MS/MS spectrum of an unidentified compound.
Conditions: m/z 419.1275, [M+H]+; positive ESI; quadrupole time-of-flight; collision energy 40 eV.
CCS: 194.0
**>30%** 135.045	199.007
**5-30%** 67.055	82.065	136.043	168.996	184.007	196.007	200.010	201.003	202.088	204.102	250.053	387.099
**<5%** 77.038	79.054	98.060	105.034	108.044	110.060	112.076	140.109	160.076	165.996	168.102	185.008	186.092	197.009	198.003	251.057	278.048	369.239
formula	C20H22N2O6S
groups	ester; amide; phenol; methoxy; sulfonamide; benzene ring; piperidine
smiles	COC(=O)c1ccccc1S(=O)(=O)N1CCC(C(=O)Nc2cccc(O)c2)CC1
